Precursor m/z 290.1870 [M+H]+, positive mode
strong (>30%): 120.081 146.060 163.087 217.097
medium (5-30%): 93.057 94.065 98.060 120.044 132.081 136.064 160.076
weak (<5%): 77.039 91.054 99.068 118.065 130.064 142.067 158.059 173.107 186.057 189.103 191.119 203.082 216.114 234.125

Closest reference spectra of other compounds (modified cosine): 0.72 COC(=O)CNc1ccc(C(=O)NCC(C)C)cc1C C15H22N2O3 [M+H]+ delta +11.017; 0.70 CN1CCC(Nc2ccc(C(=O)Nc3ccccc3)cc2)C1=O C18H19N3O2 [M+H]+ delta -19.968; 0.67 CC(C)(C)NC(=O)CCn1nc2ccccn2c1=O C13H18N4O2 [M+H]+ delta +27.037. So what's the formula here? C16H23N3O2. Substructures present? amide; lactam; aniline nitrogen; benzene ring. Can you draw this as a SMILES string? CN1CCC(Nc2ccc(C(=O)NC(C)(C)C)cc2)C1=O. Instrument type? Bruker timsTOF Pro 2. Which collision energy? 40 eV. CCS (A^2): 178.8.
